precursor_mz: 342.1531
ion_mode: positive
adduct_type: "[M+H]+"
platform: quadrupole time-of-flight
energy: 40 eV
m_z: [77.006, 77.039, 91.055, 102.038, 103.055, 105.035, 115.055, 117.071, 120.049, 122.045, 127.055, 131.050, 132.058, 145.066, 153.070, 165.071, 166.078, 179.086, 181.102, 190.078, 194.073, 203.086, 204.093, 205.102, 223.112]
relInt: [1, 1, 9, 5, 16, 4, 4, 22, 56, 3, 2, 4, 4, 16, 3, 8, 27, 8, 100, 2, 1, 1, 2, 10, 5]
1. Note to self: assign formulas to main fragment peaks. 181.102 C14H13+; 145.066 C10H9O+; 120.049 C4H10NOS+; 117.071 C9H9+; 103.055 C8H7+
2. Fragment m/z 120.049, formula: C4H10NOS+
3. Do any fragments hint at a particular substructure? 91.055 = benzyl/tropylium
4. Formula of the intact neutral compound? C20H23NO2S
5. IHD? 10
6. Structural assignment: O=C(CC(Cc1ccccc1)c1ccccc1)N1CCS(=O)CC1
